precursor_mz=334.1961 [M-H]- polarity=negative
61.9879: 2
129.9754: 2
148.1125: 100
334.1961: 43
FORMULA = C18H29N3OS
SMILES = CCCCc1ccc(NC(=S)NCCCN2CCOCC2)cc1
INSTRUMENT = Orbitrap ID-X
COLLISION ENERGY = merged NCE 20/30/60
